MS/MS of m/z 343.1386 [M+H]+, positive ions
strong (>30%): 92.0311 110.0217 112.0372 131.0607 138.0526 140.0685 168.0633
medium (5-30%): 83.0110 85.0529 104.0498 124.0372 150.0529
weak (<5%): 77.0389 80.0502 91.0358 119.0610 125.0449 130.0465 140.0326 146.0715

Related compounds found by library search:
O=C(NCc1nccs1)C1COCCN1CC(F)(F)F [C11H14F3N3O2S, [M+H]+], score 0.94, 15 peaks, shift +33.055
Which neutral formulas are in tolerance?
C13H22F3N2O3P (-2.0 ppm), C15H17F3N4O2 (+2.8 ppm), C9H20ClFN8O3 (-5.2 ppm), C17H24ClFN2S (-5.7 ppm), C18H16F2N4O (+6.2 ppm); 67 CHNOPSFCl formulas within 10 ppm
Molecular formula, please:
C15H17F3N4O2
Assign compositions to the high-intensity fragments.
168.0633 C6H9F3NO+, 150.0529 C6H7F3N+, 140.0685 C5H9F3N+, 138.0526 C5H7F3N+, 131.0607 C8H7N2+, 112.0372 C3H5F3N+, 110.0217 C3H3F3N+, 92.0311 C3H4F2N+
Key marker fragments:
77.0389 = phenyl
Canonical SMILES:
O=C(NCc1nc2ccccc2[nH]1)C1COCCN1CC(F)(F)F
Putative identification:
N-[(1H-1,3-benzodiazol-2-yl)methyl]-4-(2,2,2-trifluoroethyl)morpholine-3-carboxamide
Which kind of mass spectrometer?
Bruker timsTOF Pro 2
Which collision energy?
60 eV
Collision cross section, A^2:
175.4
